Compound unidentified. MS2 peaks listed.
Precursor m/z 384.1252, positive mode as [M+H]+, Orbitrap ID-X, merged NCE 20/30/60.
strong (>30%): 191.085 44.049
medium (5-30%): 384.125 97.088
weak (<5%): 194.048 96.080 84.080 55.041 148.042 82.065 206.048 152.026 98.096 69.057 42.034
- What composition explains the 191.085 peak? C7H15N2O2S+
- Diagnostic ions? 84.080 = tetrahydropyridinium (piperidine type)
- Which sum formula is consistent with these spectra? C16H22ClN5O2S
- Total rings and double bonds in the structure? 8
- Structure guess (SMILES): CNS(=O)(=O)C1CCN(Cc2nnc(-c3ccc(Cl)cc3)n2C)CC1
